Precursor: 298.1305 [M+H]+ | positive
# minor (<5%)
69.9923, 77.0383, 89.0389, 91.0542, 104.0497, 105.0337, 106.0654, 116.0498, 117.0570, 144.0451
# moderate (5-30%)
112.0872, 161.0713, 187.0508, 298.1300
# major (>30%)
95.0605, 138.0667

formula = C15H15N5O2
fragments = 138.0667 C6H8N3O+, 112.0872 C5H10N3+, 95.0605 C5H7N2+
rdbe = 11
smiles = Cn1ccnc1CNC(=O)Nc1cc(-c2ccccc2)on1
name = 3-[(1-methyl-1H-imidazol-2-yl)methyl]-1-(5-phenyl-1,2-oxazol-3-yl)urea
instrument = Bruker timsTOF Pro 2
collision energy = 20/40/60 eV combined
ccs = 174.5
